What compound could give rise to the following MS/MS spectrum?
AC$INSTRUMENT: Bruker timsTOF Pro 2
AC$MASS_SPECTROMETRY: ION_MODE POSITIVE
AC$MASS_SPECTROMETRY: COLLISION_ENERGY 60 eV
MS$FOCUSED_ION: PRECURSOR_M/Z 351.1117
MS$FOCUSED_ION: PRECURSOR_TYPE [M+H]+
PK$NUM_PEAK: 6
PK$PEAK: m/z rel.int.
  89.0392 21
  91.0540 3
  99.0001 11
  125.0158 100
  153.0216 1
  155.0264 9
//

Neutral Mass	350.1033
Precursor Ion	C17H20ClN2O4+
Fragments	125.0158 C7H6Cl+; 99.0001 C5H4Cl+; 89.0392 C7H5+
Diagnostic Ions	125.0158 = chlorobenzyl; 91.0540 = benzyl/tropylium
Formula	C17H19ClN2O4
Rdbe	9
Groups	carboxylic acid, methoxy, benzene ring, pyrazole, aryl chloride
Smiles	c1nn(Cc2ccc(Cl)cc2OC)cc1C1OCCCC1C(=O)O
